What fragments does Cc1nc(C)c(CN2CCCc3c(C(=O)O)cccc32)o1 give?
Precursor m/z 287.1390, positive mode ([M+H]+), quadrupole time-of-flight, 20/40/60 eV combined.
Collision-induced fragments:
# big peaks (> 30 %)
287.1395 [C16H19N2O3+]	228.1024
# mid-size peaks (5–30 %)
190.0867 [C11H12NO2+]	182.0967	168.0809	144.0811 [C10H10N+]	131.0730 [C9H9N+]	130.0656 [C9H8N+]	111.0680 [C6H9NO+]	110.0605 [C6H8NO+]	98.0605 [C5H8NO+]
CCS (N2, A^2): 170.7
